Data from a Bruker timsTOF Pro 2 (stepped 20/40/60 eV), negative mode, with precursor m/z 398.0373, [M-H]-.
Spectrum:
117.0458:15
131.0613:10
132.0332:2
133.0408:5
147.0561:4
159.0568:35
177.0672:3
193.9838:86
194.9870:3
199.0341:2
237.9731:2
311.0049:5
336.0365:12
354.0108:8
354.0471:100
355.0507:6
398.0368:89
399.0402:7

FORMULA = C19H14ClN3O3S
SMILES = O=C(Nc1ccccc1N1CCOC1=O)c1csc(-c2cccc(Cl)c2)n1
